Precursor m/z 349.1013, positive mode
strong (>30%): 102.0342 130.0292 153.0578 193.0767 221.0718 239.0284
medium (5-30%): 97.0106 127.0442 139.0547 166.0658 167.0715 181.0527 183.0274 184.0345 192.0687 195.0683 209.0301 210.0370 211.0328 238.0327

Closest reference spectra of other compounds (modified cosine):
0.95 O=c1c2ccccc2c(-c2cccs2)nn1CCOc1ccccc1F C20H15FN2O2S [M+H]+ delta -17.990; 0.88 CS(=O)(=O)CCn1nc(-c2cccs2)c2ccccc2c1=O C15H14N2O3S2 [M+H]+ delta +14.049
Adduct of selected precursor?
[M+H]+
What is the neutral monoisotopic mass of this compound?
348.0932
Predicted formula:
C20H16N2O2S
Assigned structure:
O=c1c2ccccc2c(-c2cccs2)nn1CCOc1ccccc1
Which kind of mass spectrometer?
Bruker timsTOF Pro 2
Which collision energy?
60 eV
CCS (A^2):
183.1
